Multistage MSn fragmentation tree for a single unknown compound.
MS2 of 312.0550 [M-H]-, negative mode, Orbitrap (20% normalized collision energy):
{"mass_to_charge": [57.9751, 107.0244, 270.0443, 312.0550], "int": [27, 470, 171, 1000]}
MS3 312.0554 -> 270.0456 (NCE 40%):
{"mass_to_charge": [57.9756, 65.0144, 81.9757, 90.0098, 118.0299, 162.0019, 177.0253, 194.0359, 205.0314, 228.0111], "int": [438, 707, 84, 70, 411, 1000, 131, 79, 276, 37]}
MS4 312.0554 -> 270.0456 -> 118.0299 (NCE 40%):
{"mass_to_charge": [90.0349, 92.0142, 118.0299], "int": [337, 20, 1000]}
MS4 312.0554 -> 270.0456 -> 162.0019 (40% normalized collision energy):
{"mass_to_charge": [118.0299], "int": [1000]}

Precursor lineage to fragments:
C14H10N5O2S- -(C2H2O)-> C12H8N5OS-
1. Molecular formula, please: C14H11N5O2S
2. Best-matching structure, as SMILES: c12nnc(-c3ccc(OC)cc3)n1nc(-c1cnoc1C)s2
